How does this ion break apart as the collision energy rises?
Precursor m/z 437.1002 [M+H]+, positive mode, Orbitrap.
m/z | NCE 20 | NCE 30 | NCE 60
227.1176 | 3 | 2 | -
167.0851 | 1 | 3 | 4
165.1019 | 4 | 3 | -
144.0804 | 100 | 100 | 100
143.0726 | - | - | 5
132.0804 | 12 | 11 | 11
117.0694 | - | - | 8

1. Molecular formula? C20H21FN2O4S2
2. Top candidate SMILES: O=S1(=O)CC(NCCc2c[nH]c3ccccc23)C(S(=O)(=O)c2ccc(F)cc2)C1
